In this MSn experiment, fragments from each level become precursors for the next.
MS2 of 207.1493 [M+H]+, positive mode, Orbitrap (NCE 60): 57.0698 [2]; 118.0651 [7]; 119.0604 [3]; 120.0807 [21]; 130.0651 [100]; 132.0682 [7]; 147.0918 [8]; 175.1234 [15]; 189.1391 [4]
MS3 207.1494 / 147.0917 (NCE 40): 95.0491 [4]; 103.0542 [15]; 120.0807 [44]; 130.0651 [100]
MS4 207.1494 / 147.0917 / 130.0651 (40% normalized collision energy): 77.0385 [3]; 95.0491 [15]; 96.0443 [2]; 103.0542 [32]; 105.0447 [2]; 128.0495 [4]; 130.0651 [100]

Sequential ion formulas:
C12H19N2O+, minus C3H8O gives C9H11N2+, minus H3N gives C9H8N+
1. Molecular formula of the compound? C12H18N2O
2. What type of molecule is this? Benzene and substituted derivatives / Toluenes
3. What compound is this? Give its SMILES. CCCCc1ccc(N=CNO)c(C)c1
